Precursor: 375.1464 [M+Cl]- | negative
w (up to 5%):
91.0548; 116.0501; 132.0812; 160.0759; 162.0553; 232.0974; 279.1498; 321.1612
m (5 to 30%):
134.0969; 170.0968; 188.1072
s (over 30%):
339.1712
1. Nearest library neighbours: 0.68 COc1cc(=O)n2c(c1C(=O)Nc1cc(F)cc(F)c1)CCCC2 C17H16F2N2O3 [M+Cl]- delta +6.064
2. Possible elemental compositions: C14H29ClN2O5 (+1.5 ppm), C18H26F2N2S (-4.3 ppm), C20H24N2O3 (-5.0 ppm); 21 CHNOPSFCl formulas within 5 ppm
3. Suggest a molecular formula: C20H24N2O3
4. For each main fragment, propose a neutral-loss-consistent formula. 339.1712 C20H23N2O3-; 232.0974 C13H14NO3-; 188.1072 C12H14NO-; 170.0968 C12H12N-; 134.0969 C9H12N-
5. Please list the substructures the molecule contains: carboxylic acid, amide, secondary amine, benzene ring
6. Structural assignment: CCc1cccc(C)c1NC(=O)CC(NCc1ccccc1)C(=O)O
7. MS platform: Orbitrap ID-X
8. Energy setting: NCE 15/20/60 merged
